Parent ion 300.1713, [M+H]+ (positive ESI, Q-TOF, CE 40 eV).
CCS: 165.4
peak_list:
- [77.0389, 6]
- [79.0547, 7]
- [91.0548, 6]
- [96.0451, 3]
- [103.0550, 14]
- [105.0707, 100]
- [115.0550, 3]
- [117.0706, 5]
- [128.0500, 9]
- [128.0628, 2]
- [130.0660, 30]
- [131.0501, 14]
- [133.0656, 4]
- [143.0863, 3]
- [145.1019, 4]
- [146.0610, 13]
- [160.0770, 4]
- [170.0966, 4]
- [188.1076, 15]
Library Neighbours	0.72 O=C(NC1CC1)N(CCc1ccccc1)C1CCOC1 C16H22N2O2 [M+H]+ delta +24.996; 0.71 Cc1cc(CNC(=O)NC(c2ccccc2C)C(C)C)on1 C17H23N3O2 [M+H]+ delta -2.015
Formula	C17H21N3O2
Fragments	188.1076 C12H14NO+; 130.0660 C9H8N+; 105.0707 C8H9+
Rdbe	9
Smiles	C=CCN(CCc1ccccc1)C(=O)NCc1cc(C)on1
